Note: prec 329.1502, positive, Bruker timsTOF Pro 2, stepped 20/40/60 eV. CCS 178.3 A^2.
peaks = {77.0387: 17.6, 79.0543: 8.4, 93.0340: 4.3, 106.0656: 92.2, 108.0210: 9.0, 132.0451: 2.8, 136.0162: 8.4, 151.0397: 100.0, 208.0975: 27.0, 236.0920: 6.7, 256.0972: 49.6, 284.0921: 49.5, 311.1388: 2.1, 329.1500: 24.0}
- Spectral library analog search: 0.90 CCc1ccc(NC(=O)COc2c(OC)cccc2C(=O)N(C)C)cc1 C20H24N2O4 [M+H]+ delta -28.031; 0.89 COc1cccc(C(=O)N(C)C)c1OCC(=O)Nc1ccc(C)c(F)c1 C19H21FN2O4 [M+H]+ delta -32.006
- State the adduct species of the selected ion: [M+H]+
- Give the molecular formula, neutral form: C18H20N2O4
- Which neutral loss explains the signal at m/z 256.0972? C3H7NO
- Candidate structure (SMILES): N(C)(C)C(=O)c1cccc(OC)c1OCC(=O)Nc1ccccc1
